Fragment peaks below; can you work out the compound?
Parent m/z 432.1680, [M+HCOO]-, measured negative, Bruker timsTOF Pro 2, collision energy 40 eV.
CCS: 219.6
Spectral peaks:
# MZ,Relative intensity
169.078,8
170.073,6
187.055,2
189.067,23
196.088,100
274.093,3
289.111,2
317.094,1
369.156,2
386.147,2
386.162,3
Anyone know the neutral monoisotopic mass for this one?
387.1695
Precursor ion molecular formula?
C23H22N5O4-
Which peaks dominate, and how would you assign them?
386.162 C22H20N5O2-; 196.088 C12H10N3-; 189.067 C10H9N2O2-; 170.073 C10H8N3-; 169.078 C11H9N2-
What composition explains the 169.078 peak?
C11H9N2-
Which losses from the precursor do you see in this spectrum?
CH2O2 (formic acid from the adduct) to 386.162
Composition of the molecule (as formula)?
C22H21N5O2
Degrees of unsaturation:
15
Which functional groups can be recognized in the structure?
amide; aniline nitrogen; benzene ring; piperazine; pyrimidine
Putative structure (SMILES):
NC(=O)c1cccc(C(=O)N2CCN(c3ccnc(-c4ccccc4)n3)CC2)c1
